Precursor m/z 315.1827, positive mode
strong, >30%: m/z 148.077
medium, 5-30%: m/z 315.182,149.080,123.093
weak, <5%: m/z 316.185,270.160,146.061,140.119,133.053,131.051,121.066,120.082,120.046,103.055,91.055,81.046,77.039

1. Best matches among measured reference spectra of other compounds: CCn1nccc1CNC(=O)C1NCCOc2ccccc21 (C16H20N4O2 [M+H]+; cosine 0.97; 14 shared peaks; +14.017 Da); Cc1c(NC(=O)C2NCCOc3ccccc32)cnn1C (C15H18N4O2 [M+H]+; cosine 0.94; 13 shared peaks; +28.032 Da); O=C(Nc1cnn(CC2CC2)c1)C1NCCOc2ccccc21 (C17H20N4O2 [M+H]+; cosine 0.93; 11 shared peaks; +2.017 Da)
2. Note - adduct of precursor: [M+H]+
3. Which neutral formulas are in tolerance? C16H27ClN2O2 (-2.2 ppm), C17H22N4O2 (+3.7 ppm), C9H27ClN8S (-4.4 ppm), C14H28F2O3S (+8.6 ppm); 26 CHNOPSFCl formulas within 10 ppm
4. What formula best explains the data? C17H22N4O2
5. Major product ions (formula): 148.077 C9H10NO+; 131.051 C9H7O+; 123.093 C7H11N2+; 91.055 C7H7+; 81.046 C4H5N2+
6. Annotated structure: CC(C)n1ccc(CNC(=O)C2NCCOc3ccccc32)n1
7. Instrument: Bruker timsTOF Pro 2
8. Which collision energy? stepped 20/40/60 eV
